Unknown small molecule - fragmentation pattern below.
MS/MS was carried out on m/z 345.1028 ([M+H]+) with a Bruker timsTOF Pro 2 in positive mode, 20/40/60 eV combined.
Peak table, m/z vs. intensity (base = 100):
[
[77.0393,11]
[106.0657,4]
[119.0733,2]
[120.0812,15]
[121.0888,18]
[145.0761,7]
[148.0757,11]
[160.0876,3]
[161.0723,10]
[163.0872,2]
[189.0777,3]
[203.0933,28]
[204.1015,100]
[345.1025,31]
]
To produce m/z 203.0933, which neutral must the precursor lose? C6H6O2S
Diagnostic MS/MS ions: 77.0393 = phenyl
So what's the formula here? C16H16N4O3S
How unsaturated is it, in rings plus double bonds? 11
Detected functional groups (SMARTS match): aniline nitrogen, sulfonamide, benzene ring
Tentative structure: CN(C)c1cccc(-c2nnc(NS(=O)(=O)c3ccccc3)o2)c1
Q: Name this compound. N-{5-[3-(dimethylamino)phenyl]-1,3,4-oxadiazol-2-yl}benzenesulfonamide
